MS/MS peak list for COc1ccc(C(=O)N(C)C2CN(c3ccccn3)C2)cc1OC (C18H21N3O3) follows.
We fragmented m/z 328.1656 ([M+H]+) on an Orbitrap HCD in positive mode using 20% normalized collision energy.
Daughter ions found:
mz,intensity,formula
133.0759,33,C8H9N2+
165.0546,12,C9H9O3+
178.0864,3,C10H12NO2+
328.1655,100,C18H22N3O3+
